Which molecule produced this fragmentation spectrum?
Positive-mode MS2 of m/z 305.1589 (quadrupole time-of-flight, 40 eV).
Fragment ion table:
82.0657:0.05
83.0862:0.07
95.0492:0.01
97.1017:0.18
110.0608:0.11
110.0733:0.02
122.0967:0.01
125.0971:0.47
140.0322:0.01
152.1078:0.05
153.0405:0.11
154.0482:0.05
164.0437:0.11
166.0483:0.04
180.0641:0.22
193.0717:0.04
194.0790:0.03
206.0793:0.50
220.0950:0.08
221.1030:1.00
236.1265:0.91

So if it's [M+H]+, the molecule itself is 305.1589 - 1.0073 = 304.1516 Da.
Within 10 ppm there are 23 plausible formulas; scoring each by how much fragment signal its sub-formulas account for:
C13H19F3N4O +1.7 ppm, 100%
C14H24O7 -1.9 ppm, 92%
C11H16N10O +2.5 ppm, 100%
C15H20N4O3 -6.3 ppm, 100%
Fragment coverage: C13H19F3N4O equals C11H16N10O. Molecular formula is C13H19F3N4O (+1.7 ppm, RDBE 5).
Reading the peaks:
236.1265 C11H17F3NO+, loss of C2H3N3
221.1030 C8H12F3N4+, loss of C5H8O
164.0437 C5H5F3N3+, loss of C8H15NO
125.0971 C8H13O+, loss of C5H7F3N4
97.1017 C7H13+, loss of C6H7F3N4O
Assign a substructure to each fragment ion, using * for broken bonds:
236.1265 *C(CNC(=O)C1C(C)(C)C1(C)C)C(F)(F)F
164.0437 *CC(n1cncn1)C(F)(F)F
125.0971 *C(=O)C1C(C)(C)C1(C)C
97.1017 *C1C(C)(C)C1(C)C
Confirmed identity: 2,2,3,3-tetramethyl-N-[3,3,3-trifluoro-2-(1H-1,2,4-triazol-1-yl)propyl]cyclopropane-1-carboxamide, C13H19F3N4O, CC1(C)C(C(=O)NCC(n2cncn2)C(F)(F)F)C1(C)C
